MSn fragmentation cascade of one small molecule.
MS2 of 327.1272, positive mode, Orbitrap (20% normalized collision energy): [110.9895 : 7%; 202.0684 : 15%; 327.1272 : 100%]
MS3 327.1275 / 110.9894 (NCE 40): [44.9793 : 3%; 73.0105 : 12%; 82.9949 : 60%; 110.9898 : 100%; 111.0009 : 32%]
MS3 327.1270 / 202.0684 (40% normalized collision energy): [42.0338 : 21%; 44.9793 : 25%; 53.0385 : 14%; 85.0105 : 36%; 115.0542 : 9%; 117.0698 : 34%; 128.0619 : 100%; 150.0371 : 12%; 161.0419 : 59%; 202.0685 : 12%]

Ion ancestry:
C17H19N4OS+, minus C12H16N4 gives C5H3OS+
1. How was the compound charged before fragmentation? [M+H]+
2. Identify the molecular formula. C17H18N4OS
3. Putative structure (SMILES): CCn1c(C2CCN(C(=O)c3ccsc3)C2)nc2cccnc21
4. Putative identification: 3-{3-ETHYL-3H-IMIDAZO[4,5-B]PYRIDIN-2-YL}-1-(THIOPHENE-3-CARBONYL)PYRROLIDINE
